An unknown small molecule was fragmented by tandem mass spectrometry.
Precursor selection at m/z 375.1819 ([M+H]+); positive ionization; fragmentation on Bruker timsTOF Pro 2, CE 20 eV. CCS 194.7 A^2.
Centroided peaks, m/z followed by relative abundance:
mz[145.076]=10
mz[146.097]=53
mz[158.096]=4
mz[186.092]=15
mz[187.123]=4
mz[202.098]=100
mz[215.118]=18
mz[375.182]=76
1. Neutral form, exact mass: 374.1743
2. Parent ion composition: C22H23N4O2+
3. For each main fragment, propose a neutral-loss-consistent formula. 215.118 C13H15N2O+; 202.098 C11H12N3O+; 186.092 C12H12NO+; 146.097 C10H12N+; 145.076 C9H9N2+
4. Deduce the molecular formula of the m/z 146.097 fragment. C10H12N+
5. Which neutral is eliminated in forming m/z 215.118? C9H8N2O
6. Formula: C22H22N4O2
7. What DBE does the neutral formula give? 14
8. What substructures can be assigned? amide; lactam; tertiary amine; nitrile; benzene ring
9. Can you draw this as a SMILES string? C1Cc2cccc3c2C(C1)N(CC(=O)NCc1cccc(C#N)c1)CC(=O)N3
